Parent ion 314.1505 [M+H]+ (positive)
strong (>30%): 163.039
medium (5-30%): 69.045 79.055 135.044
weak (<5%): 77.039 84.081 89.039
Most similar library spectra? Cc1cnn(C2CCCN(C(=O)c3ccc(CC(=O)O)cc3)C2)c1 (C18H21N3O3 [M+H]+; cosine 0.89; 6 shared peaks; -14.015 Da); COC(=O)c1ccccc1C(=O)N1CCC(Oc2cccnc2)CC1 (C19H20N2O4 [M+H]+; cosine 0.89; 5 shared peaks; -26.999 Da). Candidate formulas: C17H19N3O3 (+1.9 ppm), C12H20ClN7O (+4.6 ppm), C12H28ClN3S2 (+6.1 ppm), C17H22ClF2N (+7.5 ppm), C12H25F2N3S2 (-8.2 ppm); 35 CHNOPSFCl formulas within 10 ppm. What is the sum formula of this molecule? C17H19N3O3. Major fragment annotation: 163.039 C9H7O3+, 135.044 C8H7O2+, 79.055 C6H7+, 77.039 C6H5+, 69.045 C3H5N2+. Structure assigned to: rac-2-(4-{[(1R,2S)-2-(1H-imidazol-1-yl)cyclopentyl]carbamoyl}phenyl)acetic acid. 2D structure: O=C(O)Cc1ccc(C(=O)NC2CCCC2n2ccnc2)cc1. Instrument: Bruker timsTOF Pro 2. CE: 40 eV. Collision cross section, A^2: 172.6.
